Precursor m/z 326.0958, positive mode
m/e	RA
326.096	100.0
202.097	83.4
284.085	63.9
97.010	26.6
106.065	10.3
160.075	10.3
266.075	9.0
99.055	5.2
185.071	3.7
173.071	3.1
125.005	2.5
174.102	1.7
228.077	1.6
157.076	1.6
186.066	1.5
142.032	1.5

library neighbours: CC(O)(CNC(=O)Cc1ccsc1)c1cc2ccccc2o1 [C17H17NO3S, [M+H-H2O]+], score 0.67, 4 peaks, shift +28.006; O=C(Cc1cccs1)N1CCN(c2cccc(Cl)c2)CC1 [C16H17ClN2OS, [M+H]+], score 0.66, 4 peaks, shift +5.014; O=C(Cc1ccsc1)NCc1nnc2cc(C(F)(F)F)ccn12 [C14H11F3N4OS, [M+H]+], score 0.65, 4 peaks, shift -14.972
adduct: [M+H]+
neutral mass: 325.0885
formula: C17H15N3O2S
smiles: O=C1CC(c2noc(Cc3cccs3)n2)CN1c1ccccc1
instrument: Orbitrap ID-X
collision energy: 20% (normalized)
